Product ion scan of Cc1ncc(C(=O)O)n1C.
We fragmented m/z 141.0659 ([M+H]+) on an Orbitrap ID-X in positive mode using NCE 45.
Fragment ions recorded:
42.0337 (45), 54.0336 (65), 56.0492 (923), 70.0648 (42), 81.0444 (41, C4H5N2+), 97.0757 (999, C5H9N2+), 127.0499 (110, C5H7N2O2+), 141.0656 (355, C6H9N2O2+)
